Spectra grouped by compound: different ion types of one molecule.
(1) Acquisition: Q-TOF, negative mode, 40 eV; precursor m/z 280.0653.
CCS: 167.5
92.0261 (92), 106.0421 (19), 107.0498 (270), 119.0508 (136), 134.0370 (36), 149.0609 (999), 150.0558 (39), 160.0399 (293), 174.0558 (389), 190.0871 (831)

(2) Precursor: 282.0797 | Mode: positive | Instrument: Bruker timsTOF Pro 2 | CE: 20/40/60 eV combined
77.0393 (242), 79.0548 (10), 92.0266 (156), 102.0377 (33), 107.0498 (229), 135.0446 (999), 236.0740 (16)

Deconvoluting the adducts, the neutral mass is 281.0726 from 280.0653 as [M-H]-, 281.0724 from 282.0797 as [M+H]+.
Question: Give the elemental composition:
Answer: C13H15NO4S
Question: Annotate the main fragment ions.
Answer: from the [M+H]+ precursor, 135.0446 C8H7O2+; 107.0498 C7H7O+; 102.0377 C4H8NS+; 92.0266 C6H4O+; 77.0393 C6H5+
Question: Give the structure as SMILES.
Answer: COc1cccc(C(=O)NC2(C(=O)O)CCSC2)c1
